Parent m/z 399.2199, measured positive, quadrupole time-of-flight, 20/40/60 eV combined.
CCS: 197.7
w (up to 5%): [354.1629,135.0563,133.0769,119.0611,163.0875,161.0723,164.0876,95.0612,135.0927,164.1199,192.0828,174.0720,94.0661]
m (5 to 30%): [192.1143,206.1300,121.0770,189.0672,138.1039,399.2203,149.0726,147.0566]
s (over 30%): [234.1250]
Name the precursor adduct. [M+H]+. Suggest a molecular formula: C22H27FN4O2. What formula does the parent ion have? C22H28FN4O2+. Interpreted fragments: 354.1629 C20H21FN3O2+, 234.1250 C12H16N3O2+, 189.0672 C10H9N2O2+. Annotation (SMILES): CCN1C(=O)CCC(C(=O)N2CCc3cc(F)cc(C)c3C2)C1c1cnn(C)c1.
